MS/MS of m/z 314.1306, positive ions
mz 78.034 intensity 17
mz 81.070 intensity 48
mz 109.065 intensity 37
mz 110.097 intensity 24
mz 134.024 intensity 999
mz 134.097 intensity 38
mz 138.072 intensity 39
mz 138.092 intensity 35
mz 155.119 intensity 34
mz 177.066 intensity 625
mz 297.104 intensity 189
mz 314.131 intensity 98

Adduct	[M+H]+
Neutral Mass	313.1227
Formula	C17H16FN3O2
Neutral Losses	H3N (ammonia) to 297.104
Smiles	Fc1cccc(C2CN(C(=O)c3cc(C#N)oc3C)CCN2)c1
Instrument	Bruker timsTOF Pro 2
Collision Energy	stepped 20/40/60 eV
Ccs	183.2
